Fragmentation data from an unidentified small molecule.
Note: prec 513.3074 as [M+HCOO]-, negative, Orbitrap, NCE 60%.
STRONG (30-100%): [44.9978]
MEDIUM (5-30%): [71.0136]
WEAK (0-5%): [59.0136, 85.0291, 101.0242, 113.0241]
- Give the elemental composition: C26H44O7
- Biosynthesis-based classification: Terpenoids; Diterpenoids; Kaurane and Phyllocladane diterpenoids
- Predicted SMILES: CC1(O)CC23CCC4C(C)(C)C(OC5OC(CO)C(O)C(O)C5O)CCC4(C)C2CCC1C3
- Natural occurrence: Smallanthus macvaughii
